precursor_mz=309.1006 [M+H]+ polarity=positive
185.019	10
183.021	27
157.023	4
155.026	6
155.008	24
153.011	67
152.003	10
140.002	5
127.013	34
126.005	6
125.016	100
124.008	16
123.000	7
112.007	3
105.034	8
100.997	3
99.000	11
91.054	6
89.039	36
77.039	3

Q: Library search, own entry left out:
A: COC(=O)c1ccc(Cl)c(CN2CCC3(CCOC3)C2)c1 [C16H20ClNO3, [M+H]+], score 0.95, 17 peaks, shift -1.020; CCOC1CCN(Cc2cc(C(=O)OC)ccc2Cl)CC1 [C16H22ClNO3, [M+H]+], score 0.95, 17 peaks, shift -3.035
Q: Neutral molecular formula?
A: C15H17ClN2O3
Q: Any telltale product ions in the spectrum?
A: 125.016 = chlorobenzyl; 105.034 = benzoyl; 91.054 = benzyl/tropylium
Q: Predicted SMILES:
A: COC(=O)c1ccc(Cl)c(CN(C)Cc2cc(C)on2)c1
Q: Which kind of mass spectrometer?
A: Bruker timsTOF Pro 2
Q: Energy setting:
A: 60 eV
Q: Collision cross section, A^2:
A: 170.6
